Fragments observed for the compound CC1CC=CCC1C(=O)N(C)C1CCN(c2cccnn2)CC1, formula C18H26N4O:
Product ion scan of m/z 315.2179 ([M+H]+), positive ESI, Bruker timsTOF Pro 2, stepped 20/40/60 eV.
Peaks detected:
67.054 : 82, 81.045 : 83, 95.086 : 377, 108.056 : 655, 134.072 : 104, 162.103 : 382, 193.145 : 935, 315.218 : 999
CCS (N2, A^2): 176.4
